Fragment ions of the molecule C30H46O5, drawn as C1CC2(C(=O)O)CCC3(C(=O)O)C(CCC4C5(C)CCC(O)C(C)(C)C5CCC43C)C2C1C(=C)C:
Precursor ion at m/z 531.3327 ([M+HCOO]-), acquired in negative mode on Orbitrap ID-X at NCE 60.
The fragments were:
485.3247 0.179 <C30H45O5->
441.3359 1.000 <C29H45O3->
439.3203 0.290 <C29H43O3->
421.3097 0.185 <C29H41O2->
89.0242 0.138
